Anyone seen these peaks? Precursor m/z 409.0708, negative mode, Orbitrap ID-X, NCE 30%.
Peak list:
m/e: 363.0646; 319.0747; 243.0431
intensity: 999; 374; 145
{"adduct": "[M+HCOO]-", "candidate_formulas": "C19H13ClN4O2 (-0.3 ppm), C17H14F6S (+1.5 ppm), C14H13ClF4N4O (+3.3 ppm); 71 CHNOPSFCl formulas within 5 ppm", "formula": "C19H13ClN4O2", "precursor_ion": "C20H14ClN4O4-", "fragments": "363.0646 C19H12ClN4O2-, 319.0747 C18H12ClN4-", "rdbe": "15", "smiles": "O=C(O)c1cccc(Nc2c(-c3cccc(Cl)c3)nc3cnccn23)c1"}
